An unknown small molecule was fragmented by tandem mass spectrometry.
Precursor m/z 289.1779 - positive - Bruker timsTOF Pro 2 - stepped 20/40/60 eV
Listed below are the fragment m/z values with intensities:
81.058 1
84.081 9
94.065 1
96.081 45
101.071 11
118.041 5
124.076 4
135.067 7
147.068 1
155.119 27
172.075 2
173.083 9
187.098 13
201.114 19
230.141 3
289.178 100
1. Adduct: [M+H]+
2. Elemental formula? C14H20N6O
3. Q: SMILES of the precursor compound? CNC(=O)CN1CCC(Nc2ncnc3[nH]ccc23)CC1
